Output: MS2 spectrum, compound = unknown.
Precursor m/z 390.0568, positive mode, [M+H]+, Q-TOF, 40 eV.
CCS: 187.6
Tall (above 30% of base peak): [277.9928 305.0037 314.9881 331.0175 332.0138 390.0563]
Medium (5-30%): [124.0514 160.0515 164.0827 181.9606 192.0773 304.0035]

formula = C16H16BrN5O2
smiles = COCCn1cc(Nc2cc(Oc3ccccc3Br)ncn2)cn1
